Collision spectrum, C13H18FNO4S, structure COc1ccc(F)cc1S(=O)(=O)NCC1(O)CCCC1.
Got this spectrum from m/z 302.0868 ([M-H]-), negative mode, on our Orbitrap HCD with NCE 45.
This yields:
HIGH [30-100%]: m/z 204.013
MID [5-30%]: m/z 302.086 189.002 125.040 125.028 95.030
LOW [0-5%]: m/z 174.986 158.991 126.012 64.970
